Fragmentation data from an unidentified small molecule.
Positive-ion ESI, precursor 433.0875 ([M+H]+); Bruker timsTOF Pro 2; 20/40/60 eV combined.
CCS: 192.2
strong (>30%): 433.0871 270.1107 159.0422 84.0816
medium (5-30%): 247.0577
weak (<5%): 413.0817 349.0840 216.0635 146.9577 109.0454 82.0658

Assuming [M+H]+, subtracting the adduct gives 433.0875 - 1.0073 = 432.0802 Da for the neutral.
Accurate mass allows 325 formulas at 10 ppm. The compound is C18H19F3N2O3S2 (+3.0 ppm, 9 rings plus double bonds).
Here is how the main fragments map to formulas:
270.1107 C14H15F3NO+, loss of C4H5NO2S2
84.0816 C5H10N+, loss of C13H10F3NO3S2; tetrahydropyridinium (piperidine type)
Candidate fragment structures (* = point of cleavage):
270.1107 *C1CCN(C(=O)Cc2cccc(C(F)(F)F)c2)CC1
84.0816 *C1CCN(*)CC1
The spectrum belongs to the C18H19F3N2O3S2 compound O=C(Cc1cccc(C(F)(F)F)c1)N1CCC(NS(=O)(=O)c2cccs2)CC1.
